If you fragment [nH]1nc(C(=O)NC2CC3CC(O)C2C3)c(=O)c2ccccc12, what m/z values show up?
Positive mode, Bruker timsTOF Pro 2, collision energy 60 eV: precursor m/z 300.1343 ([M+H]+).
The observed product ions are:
Tall [> 30 %]: m/z 145.0402 90.0348 117.0458
Medium [5–30 %]: m/z 89.0397 173.0351 77.0398 91.0554
